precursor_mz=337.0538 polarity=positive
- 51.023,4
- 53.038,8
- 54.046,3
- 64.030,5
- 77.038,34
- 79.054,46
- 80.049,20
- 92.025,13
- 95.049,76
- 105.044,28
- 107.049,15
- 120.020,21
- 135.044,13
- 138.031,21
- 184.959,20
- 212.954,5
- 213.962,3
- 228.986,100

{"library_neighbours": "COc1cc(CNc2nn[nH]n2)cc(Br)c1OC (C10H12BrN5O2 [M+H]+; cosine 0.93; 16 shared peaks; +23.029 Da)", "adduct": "[M+H]+", "neutral_mass": "336.0473", "formula": "C15H17BrN2O2", "smiles": "COc1cc(CNCc2ccncc2)cc(Br)c1OC", "instrument": "Orbitrap ID-X", "collision_energy": "NCE 60%"}
